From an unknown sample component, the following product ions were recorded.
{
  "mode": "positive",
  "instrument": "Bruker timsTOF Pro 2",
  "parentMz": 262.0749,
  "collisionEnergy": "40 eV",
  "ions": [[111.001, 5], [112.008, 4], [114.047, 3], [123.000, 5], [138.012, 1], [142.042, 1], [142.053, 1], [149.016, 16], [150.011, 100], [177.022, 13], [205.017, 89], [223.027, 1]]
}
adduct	[M+H]+
formula	C13H12ClN3O
smiles	O=C(NC1CC1)c1cc(-c2ccc(Cl)cc2)n[nH]1
